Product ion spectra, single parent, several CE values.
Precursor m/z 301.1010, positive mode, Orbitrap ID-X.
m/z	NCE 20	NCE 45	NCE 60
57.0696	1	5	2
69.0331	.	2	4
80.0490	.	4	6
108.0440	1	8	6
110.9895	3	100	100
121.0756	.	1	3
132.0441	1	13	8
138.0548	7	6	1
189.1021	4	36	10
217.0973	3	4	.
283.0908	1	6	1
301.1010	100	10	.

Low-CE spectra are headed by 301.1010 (C16H17N2O2S+); high-CE spectra are headed by 110.9895 (C5H3OS+).
adduct	[M+H]+
fragments	189.1021 C11H13N2O+, 132.0441 C8H6NO+, 110.9895 C5H3OS+
formula	C16H16N2O2S
smiles	Cc1cc(NC(=O)c2ccsc2)ccc1N1CCCC1=O
